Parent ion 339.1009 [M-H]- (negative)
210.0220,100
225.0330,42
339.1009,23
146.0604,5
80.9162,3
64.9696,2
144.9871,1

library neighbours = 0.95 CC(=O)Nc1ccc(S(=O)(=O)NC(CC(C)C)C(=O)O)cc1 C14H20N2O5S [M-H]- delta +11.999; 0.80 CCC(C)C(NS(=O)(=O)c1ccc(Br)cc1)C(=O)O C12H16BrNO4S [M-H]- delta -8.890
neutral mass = 340.1093
formula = C15H20N2O5S
groups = carboxylic acid, lactam, sulfonamide, benzene ring
smiles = CCCCC(NS(=O)(=O)c1ccc2c(c1)CCC(=O)N2)C(=O)O
instrument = Orbitrap ID-X
collision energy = NCE 30
